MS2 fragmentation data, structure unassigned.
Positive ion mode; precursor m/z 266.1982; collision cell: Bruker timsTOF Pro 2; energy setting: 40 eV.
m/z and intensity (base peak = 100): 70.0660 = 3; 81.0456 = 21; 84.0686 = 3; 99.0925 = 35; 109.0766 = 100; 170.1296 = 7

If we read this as [M+H]+, the neutral should be 266.1982 - 1.0073 = 265.1909 Da.
Within 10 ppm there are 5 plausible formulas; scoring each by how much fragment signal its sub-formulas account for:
C10H24FN5O2 -1.8 ppm, 36%
C13H23N5O +2.5 ppm, 100%
C11H28N3O2P -3.7 ppm, 36%
C12H28ClN3O -4.4 ppm, 0%
C12H27NO5 +7.5 ppm, 0%
Best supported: C13H23N5O, mass error +2.5 ppm, RDBE 5.
Subformula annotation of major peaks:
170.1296 C8H16N3O+, loss of C5H8N2
109.0766 C6H9N2+, loss of C7H15N3O
99.0925 C5H11N2+, loss of C8H13N3O
81.0456 C4H5N2+, loss of C9H19N3O
The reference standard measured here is N-ethyl-4-[(1-ethyl-1H-imidazol-2-yl)methyl]piperazine-1-carboxamide, C13H23N5O, CCNC(=O)N1CCN(Cc2nccn2CC)CC1.
